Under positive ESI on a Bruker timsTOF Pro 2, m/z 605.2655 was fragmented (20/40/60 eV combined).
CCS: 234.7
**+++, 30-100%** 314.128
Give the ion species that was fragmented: [2M+Na]+
Formula: C15H18FN3O2
